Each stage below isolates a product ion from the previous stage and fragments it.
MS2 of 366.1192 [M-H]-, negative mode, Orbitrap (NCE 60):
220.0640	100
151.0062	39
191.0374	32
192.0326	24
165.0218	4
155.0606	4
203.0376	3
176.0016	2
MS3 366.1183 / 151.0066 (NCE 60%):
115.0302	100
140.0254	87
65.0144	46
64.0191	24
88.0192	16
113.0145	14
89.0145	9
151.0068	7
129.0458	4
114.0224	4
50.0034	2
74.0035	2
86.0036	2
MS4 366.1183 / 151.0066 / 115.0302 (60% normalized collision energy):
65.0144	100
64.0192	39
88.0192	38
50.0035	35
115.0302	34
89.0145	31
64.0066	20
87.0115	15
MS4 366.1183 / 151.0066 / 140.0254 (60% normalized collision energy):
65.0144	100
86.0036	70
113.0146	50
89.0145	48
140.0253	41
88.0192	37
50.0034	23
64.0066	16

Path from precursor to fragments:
C18H19ClF2N3O-, minus C11H15F2NO gives C7H4ClN2-, minus ClH gives C7H3N2-
Q: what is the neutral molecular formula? C18H20ClF2N3O. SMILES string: O=C(C1CCC(F)(F)CC1)N1CCCC1c1nc2ccc(Cl)cc2[nH]1.
